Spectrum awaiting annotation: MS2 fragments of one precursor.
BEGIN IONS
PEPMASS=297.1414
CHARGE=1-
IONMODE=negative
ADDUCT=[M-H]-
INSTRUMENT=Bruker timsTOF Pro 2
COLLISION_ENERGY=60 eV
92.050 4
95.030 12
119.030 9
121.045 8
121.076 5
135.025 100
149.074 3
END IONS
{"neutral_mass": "298.1481", "precursor_ion": "C18H18FN2O-", "formula": "C18H19FN2O", "rdbe": "10", "smiles": "NCc1cccc(NC(=O)C2(c3ccc(F)cc3)CCC2)c1"}
